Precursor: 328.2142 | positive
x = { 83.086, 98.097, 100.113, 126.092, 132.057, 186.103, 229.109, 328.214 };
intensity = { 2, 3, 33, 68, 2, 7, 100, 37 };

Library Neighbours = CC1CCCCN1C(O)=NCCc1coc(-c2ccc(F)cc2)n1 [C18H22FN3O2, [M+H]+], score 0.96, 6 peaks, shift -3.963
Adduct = [M+H]+
Candidate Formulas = C15H26FN5O2 (-0.4 ppm), C18H25N5O (+3.1 ppm), C18H33NS2 (+4.5 ppm), C14H31ClFN3O2 (-6.0 ppm), C12H30ClN5O3 (+9.8 ppm); 16 CHNOPSFCl formulas within 10 ppm
Formula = C18H25N5O
Fragments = 229.109 C12H13N4O+, 126.092 C7H12NO+, 100.113 C6H14N+
Rdbe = 9
Groups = nitrile; urea; pyridine; piperidine
Smiles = c1(C#N)ccc(N2CCC(NC(=O)N3CCCCCC3)CC2)nc1
Instrument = Bruker timsTOF Pro 2
Collision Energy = 20 eV
Ccs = 185.2
